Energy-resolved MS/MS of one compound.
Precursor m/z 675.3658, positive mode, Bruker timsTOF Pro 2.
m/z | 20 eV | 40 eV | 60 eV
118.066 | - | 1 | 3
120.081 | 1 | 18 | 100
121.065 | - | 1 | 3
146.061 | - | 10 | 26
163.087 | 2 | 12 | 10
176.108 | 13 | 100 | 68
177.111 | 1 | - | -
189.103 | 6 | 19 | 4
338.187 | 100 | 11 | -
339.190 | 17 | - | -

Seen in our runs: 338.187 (C20H24N3O2+) tops the low-energy scan, 120.081 (C8H10N+) tops the high-energy scan.
Which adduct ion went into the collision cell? [2M+H]+
Interpreted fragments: 338.187 C20H24N3O2+; 189.103 C11H13N2O+; 176.108 C11H14NO+; 163.087 C9H11N2O+; 146.061 C9H8NO+; 120.081 C8H10N+
Which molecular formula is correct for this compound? C20H23N3O2
Output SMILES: CCC(=O)Nc1ccc(C(C)NC(=O)N2Cc3ccccc3C2)cc1
